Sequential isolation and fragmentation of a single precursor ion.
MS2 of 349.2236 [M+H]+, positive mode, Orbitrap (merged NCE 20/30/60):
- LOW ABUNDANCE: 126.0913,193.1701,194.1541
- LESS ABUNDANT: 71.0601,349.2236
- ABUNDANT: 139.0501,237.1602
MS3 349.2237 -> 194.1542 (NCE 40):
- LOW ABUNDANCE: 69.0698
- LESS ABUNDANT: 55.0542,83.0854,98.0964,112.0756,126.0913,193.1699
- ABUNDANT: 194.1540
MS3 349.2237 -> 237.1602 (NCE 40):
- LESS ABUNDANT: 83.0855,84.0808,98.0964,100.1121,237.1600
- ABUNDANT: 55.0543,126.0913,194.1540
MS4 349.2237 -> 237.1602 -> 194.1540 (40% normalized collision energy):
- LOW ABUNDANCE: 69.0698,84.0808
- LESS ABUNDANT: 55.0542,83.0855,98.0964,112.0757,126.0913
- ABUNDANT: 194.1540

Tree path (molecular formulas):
C18H29N4O3+ -(C6H9N3O2)-> C12H20NO+
C18H29N4O3+ -(C5H8N2O)-> C13H21N2O2+ -(CHNO)-> C12H20NO+
Q: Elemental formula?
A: C18H28N4O3
Q: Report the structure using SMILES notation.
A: COc1nn(C)cc1C(=O)N1CCC(C(=O)N2CCCC(C)C2)CC1
